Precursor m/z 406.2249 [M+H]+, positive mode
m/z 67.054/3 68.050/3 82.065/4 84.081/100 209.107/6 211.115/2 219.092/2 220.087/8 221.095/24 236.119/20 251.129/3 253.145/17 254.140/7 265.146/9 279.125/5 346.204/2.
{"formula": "C23H27N5O2", "fragments": "253.145 C15H17N4+, 236.119 C15H14N3+, 84.081 C5H10N+", "smiles": "c1(NC(=O)C2(C)CCN(C(C)=O)C2)ncnc2c1c(C)c(C)n2-c1cccc(C)c1", "instrument": "Bruker timsTOF Pro 2", "collision_energy": "60 eV", "ccs": "202.5"}
